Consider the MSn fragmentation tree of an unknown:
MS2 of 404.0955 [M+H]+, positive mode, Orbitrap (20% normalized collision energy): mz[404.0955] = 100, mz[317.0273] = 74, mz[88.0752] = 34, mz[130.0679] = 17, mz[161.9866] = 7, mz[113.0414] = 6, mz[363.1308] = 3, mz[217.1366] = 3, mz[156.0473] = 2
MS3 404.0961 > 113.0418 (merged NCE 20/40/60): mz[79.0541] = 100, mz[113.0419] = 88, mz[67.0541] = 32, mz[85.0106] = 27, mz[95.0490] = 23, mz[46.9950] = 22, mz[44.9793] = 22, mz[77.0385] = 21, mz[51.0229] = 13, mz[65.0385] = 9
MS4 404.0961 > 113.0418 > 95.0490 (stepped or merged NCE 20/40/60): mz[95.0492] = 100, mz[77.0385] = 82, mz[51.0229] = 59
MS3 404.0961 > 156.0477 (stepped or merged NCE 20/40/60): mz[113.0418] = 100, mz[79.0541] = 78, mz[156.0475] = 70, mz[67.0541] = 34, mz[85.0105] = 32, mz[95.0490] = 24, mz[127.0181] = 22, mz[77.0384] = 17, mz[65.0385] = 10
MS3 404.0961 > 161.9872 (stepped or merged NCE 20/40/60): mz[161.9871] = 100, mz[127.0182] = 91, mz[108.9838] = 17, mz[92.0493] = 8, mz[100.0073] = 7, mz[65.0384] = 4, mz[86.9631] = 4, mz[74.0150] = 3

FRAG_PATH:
C17H24Cl2N3O2S+ -(C11H15Cl2N3O2)-> C6H9S+
C17H24Cl2N3O2S+ -(C10H14Cl2N2O)-> C7H10NOS+
C17H24Cl2N3O2S+ -(C11H18N2O2S)-> C6H6Cl2N+
formula: C17H23Cl2N3O2S
smiles: O=C(NCC1(N2CCOCC2)CCSCC1)Nc1ccc(Cl)c(Cl)c1
